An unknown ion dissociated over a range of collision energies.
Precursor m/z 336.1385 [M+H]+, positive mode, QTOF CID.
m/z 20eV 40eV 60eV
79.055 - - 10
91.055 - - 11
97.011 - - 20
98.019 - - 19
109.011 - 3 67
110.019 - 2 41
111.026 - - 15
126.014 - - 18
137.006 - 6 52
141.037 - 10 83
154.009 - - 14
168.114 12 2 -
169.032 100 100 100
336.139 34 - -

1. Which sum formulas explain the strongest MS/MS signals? 169.032 C8H9O2S+, 168.114 C8H14N3O+, 141.037 C7H9OS+, 137.006 C7H5OS+, 111.026 C6H7S+, 110.019 C6H6S+, 109.011 C6H5S+, 98.019 C5H6S+
2. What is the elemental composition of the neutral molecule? C16H21N3O3S
3. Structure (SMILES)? COC(=O)c1cc(CN2CCC(c3noc(C)n3)CC2)c(C)s1
